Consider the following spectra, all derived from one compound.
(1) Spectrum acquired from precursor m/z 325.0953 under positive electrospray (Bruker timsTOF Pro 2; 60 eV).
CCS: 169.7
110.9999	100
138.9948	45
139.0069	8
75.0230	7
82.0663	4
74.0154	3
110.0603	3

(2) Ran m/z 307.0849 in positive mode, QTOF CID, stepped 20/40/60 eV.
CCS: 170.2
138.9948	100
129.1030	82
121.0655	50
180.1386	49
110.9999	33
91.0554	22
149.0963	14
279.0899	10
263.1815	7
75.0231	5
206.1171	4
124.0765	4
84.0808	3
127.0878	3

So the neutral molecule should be 324.0880 from 325.0953 as [M+H]+; 324.0882 from 307.0849 as [M+H-H2O]+.
{"formula": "C15H17ClN2O4", "fragments": "from the [M+H]+ precursor, 138.9948 C7H4ClO+; 110.9999 C6H4Cl+; 82.0663 C5H8N+; 75.0230 C6H3+; 74.0154 C6H2+", "smiles": "CNC(=O)C1CCC(C(=O)O)N(C(=O)c2ccc(Cl)cc2)C1"}
